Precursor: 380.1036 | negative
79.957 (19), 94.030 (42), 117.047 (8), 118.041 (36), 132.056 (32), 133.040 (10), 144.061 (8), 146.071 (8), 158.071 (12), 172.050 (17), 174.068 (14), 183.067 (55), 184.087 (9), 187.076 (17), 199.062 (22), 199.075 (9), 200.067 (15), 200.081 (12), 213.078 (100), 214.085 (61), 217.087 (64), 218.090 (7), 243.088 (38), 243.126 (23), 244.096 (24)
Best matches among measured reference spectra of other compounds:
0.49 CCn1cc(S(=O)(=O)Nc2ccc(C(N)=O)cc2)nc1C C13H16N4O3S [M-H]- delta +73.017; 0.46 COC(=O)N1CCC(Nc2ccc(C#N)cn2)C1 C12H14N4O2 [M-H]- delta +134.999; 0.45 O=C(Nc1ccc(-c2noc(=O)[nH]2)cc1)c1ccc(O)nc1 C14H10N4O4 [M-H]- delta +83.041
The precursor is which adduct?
[M-H]-
Mass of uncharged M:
381.1107
Which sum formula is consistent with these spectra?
C15H19N5O5S
Can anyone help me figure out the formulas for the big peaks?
132.056 C7H6N3-; 118.041 C6H4N3-; 79.957 O3S-
Substructures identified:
sulfonamide, pyridine, morpholine, pyrimidine
Give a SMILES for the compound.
Cn1cc(S(=O)(=O)Nc2cccnc2N2CCOCC2)c(=O)n(C)c1=O
What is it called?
1,3-dimethyl-N-[2-(morpholin-4-yl)pyridin-3-yl]-2,4-dioxo-1,2,3,4-tetrahydropyrimidine-5-sulfonamide
MS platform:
Bruker timsTOF Pro 2
Collision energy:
60 eV
Collision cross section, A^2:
183.8
